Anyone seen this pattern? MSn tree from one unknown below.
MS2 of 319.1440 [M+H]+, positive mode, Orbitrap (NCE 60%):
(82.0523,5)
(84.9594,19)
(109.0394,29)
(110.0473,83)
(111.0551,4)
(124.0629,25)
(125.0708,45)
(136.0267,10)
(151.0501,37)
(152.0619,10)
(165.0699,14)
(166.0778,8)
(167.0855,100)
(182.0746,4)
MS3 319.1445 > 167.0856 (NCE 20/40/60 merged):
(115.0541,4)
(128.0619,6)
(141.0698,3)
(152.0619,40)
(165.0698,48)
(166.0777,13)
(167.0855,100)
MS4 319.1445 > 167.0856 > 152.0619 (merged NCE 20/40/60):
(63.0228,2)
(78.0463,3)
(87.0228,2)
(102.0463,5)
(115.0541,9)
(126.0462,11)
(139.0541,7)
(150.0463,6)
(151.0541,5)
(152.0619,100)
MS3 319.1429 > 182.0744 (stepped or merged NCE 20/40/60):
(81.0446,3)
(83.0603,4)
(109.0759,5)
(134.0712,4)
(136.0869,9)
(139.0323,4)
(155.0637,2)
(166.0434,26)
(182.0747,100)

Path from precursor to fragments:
C20H19N2O2+ -(C7H8N2O2)-> C13H11+ -(CH3)-> C12H8+
Molecular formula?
C20H18N2O2
Please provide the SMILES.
COc1ccc(NC(=O)C(c2ccccc2)c2ccccc2)cn1
Proper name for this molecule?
N-(6-methoxypyridin-3-yl)-2,2-diphenylacetamide
